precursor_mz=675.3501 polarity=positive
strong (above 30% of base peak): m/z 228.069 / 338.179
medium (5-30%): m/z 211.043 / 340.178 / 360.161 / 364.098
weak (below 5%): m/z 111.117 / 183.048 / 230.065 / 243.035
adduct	[2M+H]+
neutral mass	337.1712
formula	C18H27NO3S
fragments	338.179 C18H28NO3S+; 228.069 C10H14NO3S+; 211.043 C10H11O3S+
rdbe	6
smiles	CCS(=O)(=O)c1cccc(CC(=O)NC2CC(C)CC(C)C2)c1
instrument	Bruker timsTOF Pro 2
collision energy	40 eV
ccs	259.3
